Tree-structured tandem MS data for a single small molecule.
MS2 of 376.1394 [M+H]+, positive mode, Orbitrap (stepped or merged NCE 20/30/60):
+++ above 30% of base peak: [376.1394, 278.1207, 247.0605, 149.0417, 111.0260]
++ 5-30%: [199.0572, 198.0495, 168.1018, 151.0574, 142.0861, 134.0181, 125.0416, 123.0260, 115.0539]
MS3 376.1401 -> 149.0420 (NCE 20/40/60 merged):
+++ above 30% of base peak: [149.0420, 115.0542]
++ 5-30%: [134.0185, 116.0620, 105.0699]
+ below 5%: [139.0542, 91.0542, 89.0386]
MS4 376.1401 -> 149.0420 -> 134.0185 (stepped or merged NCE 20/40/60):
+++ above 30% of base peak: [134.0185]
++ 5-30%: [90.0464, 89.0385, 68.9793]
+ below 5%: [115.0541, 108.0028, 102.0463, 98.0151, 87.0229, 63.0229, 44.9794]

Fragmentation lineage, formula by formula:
C20H26NO2S2+ -(C11H17NO2S)-> C9H9S+ -(CH3)-> C8H6S+
1. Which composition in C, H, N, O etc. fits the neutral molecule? C20H25NO2S2
2. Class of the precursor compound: Piperidinecarboxylic acids and derivatives
3. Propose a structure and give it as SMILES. Cc1ccsc1C(=CCCN1CCCC(C(=O)O)C1)c1sccc1C
4. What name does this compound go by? tiagabine
